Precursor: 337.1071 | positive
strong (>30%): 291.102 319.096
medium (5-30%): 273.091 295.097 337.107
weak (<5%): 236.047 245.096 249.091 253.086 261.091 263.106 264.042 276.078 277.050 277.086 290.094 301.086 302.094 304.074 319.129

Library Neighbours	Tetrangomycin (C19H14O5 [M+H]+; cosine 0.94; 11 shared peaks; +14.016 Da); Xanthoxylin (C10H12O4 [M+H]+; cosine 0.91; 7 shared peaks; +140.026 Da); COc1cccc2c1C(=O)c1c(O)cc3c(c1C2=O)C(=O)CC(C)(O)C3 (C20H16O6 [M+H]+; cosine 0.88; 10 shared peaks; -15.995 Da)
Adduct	[M+H]+
Formula	C20H16O5
Fragments	319.096 C20H15O4+, 295.097 C18H15O4+, 291.102 C19H15O3+
Neutral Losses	H2O (water) to 319.096
Class	Phenylpropanoids and polyketides > Angucyclines
Np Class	Polyketides > Polycyclic aromatic polyketides > Angucyclines
Smiles	COc1cccc2c1C(=O)c1ccc3c(c1C2=O)C(=O)CC(C)(O)C3
Name	8-O-methyltetrangomycin
Main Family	Streptomycetaceae
Instrument	Orbitrap ID-X
Collision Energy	NCE 30
